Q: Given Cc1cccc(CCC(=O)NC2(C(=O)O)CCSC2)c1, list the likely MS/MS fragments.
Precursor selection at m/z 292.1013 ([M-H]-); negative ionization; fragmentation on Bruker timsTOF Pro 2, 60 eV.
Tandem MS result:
m/e  intensity  ion
117.071  1000  C9H9-
145.065  528  C10H9O-
186.095  152
91.056  102  C7H7-
202.124  63  C13H16NO-
143.086  57
Collision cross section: 258.3
